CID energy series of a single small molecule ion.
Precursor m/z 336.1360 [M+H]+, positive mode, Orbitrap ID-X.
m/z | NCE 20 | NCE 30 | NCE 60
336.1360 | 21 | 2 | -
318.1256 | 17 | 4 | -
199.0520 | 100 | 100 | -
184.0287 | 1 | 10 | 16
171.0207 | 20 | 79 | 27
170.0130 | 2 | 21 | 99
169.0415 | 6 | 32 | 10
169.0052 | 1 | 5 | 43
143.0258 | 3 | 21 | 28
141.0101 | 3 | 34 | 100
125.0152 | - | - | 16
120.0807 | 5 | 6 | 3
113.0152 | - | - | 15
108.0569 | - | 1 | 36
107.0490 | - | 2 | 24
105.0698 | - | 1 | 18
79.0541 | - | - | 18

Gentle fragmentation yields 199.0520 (C10H12ClO2+) as the main ion, while stronger fragmentation makes 141.0101 (C7H6ClO+) the main ion.
Annotate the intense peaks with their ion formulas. 318.1256 C18H21ClNO2+; 199.0520 C10H12ClO2+; 184.0287 C9H9ClO2+; 171.0207 C8H8ClO2+; 170.0130 C8H7ClO2+; 169.0415 C9H10ClO+; 169.0052 C8H6ClO2+; 143.0258 C7H8ClO+. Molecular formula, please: C18H22ClNO3. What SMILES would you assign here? CCOc1c(CNCC(O)c2ccccc2)cc(Cl)cc1OC.
